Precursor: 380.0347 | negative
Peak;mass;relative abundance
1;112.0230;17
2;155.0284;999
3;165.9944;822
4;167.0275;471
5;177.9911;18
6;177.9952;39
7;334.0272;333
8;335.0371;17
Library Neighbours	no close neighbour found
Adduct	[M+HCOO]-
Formula	C12H12F3N3OS2
Fragments	334.0272 C12H11F3N3OS2-; 165.9944 C5H3F3NS-; 155.0284 C6H7N2OS-
Smiles	O=C(NCCc1nc(C(F)(F)F)cs1)NCc1cccs1
Instrument	Bruker timsTOF Pro 2
Collision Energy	20 eV
Ccs	181.5
